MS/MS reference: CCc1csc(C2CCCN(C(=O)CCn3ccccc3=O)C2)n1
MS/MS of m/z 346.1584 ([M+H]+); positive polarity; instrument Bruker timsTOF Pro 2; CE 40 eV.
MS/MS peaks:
**large (over 30%)** 180.085 [C10H14NS+]
**medium (5 to 30%)** 96.045 [C5H6NO+]; 150.056 [C8H8NO2+]; 197.111 [C10H17N2S+]; 251.122 [C13H19N2OS+]
**small (up to 5%)** 84.082 [C5H10N+]; 165.061 [C9H11NS+]; 168.085 [C9H14NS+]
Collision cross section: 173.5
